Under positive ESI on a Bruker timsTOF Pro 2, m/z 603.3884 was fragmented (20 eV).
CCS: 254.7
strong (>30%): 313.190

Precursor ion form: [2M+Na]+. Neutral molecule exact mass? 290.1994. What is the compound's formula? C17H26N2O2. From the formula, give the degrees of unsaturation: 6.
